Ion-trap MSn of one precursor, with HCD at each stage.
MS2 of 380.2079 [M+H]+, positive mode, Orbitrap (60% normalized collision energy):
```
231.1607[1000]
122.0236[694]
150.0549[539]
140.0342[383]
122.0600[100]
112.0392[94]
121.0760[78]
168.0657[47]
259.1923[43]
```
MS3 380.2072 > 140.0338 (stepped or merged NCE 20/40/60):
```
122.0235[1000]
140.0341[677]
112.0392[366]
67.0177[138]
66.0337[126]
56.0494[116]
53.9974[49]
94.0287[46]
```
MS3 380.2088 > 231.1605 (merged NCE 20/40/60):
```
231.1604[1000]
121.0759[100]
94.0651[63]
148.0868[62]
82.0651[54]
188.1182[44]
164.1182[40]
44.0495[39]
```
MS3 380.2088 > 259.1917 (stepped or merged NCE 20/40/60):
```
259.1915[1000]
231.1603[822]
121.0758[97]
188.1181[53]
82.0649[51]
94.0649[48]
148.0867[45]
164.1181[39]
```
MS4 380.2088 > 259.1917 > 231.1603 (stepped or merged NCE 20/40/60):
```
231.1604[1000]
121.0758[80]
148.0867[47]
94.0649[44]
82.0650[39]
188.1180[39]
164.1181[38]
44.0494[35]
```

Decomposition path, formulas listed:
C21H26N5O2+ -(C8H7NO2)-> C13H19N4+
What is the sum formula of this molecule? C21H25N5O2. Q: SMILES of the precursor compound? CCOc1ncccc1C(=O)N1CC2CN(c3ccc(C4CC4)nn3)CC2C1.
